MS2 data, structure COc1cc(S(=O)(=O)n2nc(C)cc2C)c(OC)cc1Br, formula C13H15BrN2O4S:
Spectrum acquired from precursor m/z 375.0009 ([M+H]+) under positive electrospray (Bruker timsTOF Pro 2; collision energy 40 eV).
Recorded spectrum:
LARGE, > 30 %: 108.058 [C7H8O+] 154.950 [C6H4Br+] 184.961 [C7H6BrO+]
MEDIUM, 5–30 %: 169.937 [C6H3BrO+] 202.971 [C7H8BrO2+] 78.047 136.052 [C8H8O2+] 186.976 [C7H8BrO+] 124.052 212.967 156.966 [C6H6Br+] 214.972 [C8H8BrO2+] 121.029 79.054 230.965 77.038 [C6H5+] 106.042 [C7H6O+]
SMALL, ≤ 5 %: 171.952 [C6H5BrO+] 105.034 [C7H5O+] 93.034
CCS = 171.8
